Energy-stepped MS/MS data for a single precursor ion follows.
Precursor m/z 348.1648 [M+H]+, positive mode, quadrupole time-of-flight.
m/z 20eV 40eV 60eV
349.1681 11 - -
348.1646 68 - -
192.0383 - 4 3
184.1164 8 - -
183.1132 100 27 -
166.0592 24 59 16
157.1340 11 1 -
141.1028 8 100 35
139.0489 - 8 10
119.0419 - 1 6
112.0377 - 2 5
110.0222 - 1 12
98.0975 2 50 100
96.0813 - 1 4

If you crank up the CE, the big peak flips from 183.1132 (C9H15N2O2+) to 98.0975 (C6H12N+).
Formula	C14H20F3N5O2
Name	1-[(1-acetylpiperidin-4-yl)methyl]-3-[1-(2,2,2-trifluoroethyl)-1H-pyrazol-4-yl]urea
Smiles	CC(=O)N1CCC(CNC(=O)Nc2cnn(CC(F)(F)F)c2)CC1
